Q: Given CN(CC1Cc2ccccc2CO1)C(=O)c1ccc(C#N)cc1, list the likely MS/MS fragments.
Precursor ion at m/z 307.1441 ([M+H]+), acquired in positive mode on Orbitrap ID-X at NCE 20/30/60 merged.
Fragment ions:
>30%:
307.144 [C19H19N2O2+]; 130.029 [C8H4NO+]; 129.070 [C10H9+]
5-30%:
173.071 [C10H9N2O+]; 160.112 [C11H14N+]; 130.040; 128.063 [C10H8+]; 120.045; 117.070 [C9H9+]; 105.070 [C8H9+]
<5%:
119.085 [C9H11+]; 115.055 [C9H7+]
